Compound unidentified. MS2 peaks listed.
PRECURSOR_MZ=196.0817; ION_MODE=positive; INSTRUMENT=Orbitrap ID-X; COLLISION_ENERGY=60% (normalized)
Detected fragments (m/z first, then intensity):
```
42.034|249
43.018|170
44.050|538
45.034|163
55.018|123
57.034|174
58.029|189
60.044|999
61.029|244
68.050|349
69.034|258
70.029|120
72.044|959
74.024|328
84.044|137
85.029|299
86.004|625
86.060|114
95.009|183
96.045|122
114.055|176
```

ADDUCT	[M+H]+
PRECURSOR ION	C6H14NO6+
FORMULA	C6H13NO6
RDBE	1
NP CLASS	Amino acids and Peptides; Small peptides
SMILES	NC(C(=O)O)C(O)C(O)C(O)CO
NAME	D-Glucosaminic acid
